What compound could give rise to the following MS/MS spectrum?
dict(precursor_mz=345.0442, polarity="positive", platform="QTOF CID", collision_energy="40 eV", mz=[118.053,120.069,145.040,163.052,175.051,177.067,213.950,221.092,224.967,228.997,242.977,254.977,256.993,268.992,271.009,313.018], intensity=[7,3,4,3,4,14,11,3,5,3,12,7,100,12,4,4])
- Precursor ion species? [M+H]+
- Determine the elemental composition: C13H17BrN2O4
- Proposed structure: COCC1CN(c2nccc(C(=O)OC)c2Br)CCO1
